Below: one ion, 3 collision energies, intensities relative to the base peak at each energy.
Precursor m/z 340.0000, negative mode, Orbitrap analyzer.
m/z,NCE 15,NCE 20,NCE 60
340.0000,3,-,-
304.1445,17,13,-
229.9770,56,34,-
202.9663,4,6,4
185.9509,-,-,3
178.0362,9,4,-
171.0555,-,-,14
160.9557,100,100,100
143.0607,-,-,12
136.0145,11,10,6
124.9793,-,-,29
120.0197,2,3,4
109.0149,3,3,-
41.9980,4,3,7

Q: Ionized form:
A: [M-H]-
Q: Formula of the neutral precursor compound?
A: C12H9Cl2N5O3
Q: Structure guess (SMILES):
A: CC(Oc1ccc(Cl)cc1Cl)c1nc(-c2nonc2N)no1
Q: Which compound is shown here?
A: 4-{5-[1-(2,4-dichlorophenoxy)ethyl]-1,2,4-oxadiazol-3-yl}-1,2,5-oxadiazol-3-amine
